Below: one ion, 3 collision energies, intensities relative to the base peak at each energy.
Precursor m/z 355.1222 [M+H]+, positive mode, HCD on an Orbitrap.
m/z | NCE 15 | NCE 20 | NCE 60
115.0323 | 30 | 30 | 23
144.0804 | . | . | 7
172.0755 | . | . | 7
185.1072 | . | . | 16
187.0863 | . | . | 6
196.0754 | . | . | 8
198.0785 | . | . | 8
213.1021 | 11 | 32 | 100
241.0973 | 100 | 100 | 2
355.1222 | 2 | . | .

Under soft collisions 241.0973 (C14H13N2O2+) leads; under hard collisions 213.1021 (C13H13N2O+) leads.
- Write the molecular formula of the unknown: C18H18N4O2S
- SMILES: Cc1ccc(-c2ccc(=O)n(C(C)C(=O)Nc3ncc(C)s3)n2)cc1
